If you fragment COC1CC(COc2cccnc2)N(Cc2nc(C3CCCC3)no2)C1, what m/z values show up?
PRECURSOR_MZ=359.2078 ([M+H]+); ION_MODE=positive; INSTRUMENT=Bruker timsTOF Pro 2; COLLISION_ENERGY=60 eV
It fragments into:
TALL: [126.092 [C7H12NO+] / 94.066 [C6H8N+] / 97.065 [C6H9O+] / 67.055 [C5H7+] / 86.060 [C4H8NO+] / 96.081 [C6H10N+]]
MEDIUM: [112.076 [C6H10NO+] / 134.060 [C8H8NO+] / 82.066 [C5H8N+] / 80.050 [C5H6N+] / 85.053 / 98.060 [C5H8NO+] / 106.066 [C7H8N+] / 221.127 / 78.034 [C5H4N+] / 108.045 [C6H6NO+]]
